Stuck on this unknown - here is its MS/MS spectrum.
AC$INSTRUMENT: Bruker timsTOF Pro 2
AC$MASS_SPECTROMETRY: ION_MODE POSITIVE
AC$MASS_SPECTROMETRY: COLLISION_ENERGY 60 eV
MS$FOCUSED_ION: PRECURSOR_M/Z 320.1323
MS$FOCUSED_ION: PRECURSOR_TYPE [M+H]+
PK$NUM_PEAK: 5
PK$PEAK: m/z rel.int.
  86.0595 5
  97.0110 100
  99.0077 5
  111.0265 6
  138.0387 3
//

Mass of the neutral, [M+H]+ basis: 320.1323 - 1.0073 = 319.1250 Da
41 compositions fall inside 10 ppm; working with C17H21NO3S (+2.5 ppm; RDBE 8).
Fragment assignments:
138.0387 C7H8NS+, loss of C10H14O3
111.0265 C6H7S+, loss of C11H15NO3
97.0110 C5H5S+, loss of C12H17NO3
86.0595 C4H8NO+, loss of C13H14O2S
Substructure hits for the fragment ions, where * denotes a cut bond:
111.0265 *CCc1ccsc1
97.0110 *Cc1ccsc1
86.0595 *C1COCCN1*
In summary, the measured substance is CCc1ccc(C2COCCN2C(=O)CCc2ccsc2)o1, of composition C17H21NO3S.
